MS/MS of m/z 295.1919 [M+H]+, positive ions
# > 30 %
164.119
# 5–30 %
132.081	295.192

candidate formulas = C18H22N4 (+0.6 ppm), C14H27FO5 (+1.3 ppm), C10H26N6O2S (+2.8 ppm), C15H28F2OS (+5.9 ppm), C12H27ClN4O2 (+8.1 ppm); 16 CHNOPSFCl formulas within 10 ppm
formula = C18H22N4
precursor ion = C18H23N4+
smiles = c1ccc2c(c1)CCC2NCc1cnc(N2CCCC2)nc1
name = N-{[2-(pyrrolidin-1-yl)pyrimidin-5-yl]methyl}-2,3-dihydro-1H-inden-1-amine
instrument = Bruker timsTOF Pro 2
collision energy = 20 eV
ccs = 168.6
